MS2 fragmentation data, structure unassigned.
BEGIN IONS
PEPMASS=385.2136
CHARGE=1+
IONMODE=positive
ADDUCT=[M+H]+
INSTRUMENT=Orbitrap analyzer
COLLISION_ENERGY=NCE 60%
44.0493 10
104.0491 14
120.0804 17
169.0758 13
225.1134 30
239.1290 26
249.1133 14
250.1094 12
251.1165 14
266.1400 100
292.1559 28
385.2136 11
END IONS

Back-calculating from [M+H]+, 385.2136 - 1.0073 yields a neutral mass of 384.2063 Da.
32 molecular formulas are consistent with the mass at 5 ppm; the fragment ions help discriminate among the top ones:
C23H24N6 +0.2 ppm, 100%
C20H33FN2S2 -1.6 ppm, 95%
C20H25FN6O -2.8 ppm, 100%
C22H28N2O4 +3.7 ppm, 100%
Rather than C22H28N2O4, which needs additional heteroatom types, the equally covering C23H24N6 is selected (+0.2 ppm, RDBE 15).
Fragment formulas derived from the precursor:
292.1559 C17H18N5+, loss of C6H7N
266.1400 C15H16N5+, loss of C8H9N
251.1165 C14H13N5+, loss of C9H12N
249.1133 C15H13N4+, loss of C8H12N2
225.1134 C13H13N4+, loss of C10H12N2
120.0804 C8H10N+, loss of C15H15N5
104.0491 C7H6N+, loss of C16H19N5
Here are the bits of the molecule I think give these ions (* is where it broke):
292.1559 *CCN(CC*)c1ncnc2c1cnn2-c1cc(C)ccc1C
225.1134 *c1ncnc2c1cnn2-c1cc(C)ccc1C
Structure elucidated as Cc1ccc(C)c(-n2ncc3c(N4CCN(c5ccccc5)CC4)ncnc32)c1; its formula is C23H24N6.
